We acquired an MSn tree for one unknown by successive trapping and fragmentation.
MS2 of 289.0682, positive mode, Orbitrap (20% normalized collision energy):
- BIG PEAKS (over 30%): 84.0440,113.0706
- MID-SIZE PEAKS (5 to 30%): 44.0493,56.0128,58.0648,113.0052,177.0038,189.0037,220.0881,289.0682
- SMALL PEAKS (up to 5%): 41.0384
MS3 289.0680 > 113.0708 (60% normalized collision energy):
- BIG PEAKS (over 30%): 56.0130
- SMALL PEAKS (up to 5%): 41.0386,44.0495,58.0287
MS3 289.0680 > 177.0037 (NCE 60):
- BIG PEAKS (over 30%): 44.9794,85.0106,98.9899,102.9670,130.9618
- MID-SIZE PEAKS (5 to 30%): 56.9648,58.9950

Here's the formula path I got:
C11H17N2O3S2+ -(C6H8O2S2)-> C5H9N2O+
C11H17N2O3S2+ -(C5H8N2O)-> C6H9O2S2+
Adduct	[M+H]+
Formula	C11H16N2O3S2
Smiles	CCS(=O)(=O)c1ccc(CNC(=O)N2CCC2)s1
